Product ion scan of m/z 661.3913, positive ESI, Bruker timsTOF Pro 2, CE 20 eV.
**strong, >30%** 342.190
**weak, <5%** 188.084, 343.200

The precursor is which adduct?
[2M+Na]+
What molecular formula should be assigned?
C16H25N5O2
Proposed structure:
CC(CNC(=O)N1CC(=O)NC2CCCCC21)Cn1cccn1
